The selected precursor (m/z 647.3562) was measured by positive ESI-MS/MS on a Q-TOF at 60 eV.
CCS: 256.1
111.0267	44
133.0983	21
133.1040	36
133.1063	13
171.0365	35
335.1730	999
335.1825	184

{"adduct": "[2M+Na]+", "formula": "C19H24N2O2", "groups": "amide; benzene ring", "smiles": "CC(=O)Nc1cccc(C(=O)NC23CC4CC(CC(C4)C2)C3)c1"}
